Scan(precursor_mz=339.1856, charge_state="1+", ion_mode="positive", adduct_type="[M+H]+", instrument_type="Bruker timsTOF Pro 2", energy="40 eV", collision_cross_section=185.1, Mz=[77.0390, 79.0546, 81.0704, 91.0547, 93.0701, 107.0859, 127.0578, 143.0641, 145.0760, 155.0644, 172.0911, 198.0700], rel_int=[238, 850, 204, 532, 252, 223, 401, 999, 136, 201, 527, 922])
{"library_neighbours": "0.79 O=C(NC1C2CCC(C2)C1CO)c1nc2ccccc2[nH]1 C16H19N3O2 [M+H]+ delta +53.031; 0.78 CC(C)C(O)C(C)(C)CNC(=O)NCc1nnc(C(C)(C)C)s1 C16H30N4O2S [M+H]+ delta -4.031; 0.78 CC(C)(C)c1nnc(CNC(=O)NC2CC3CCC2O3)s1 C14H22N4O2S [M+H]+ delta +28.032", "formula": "C16H26N4O2S", "groups": "urea", "name": "3-[(5-tert-butyl-1,3,4-thiadiazol-2-yl)methyl]-1-(2-cyclopropyloxan-4-yl)urea", "smiles": "CC(C)(C)c1nnc(CNC(=O)NC2CCOC(C3CC3)C2)s1"}
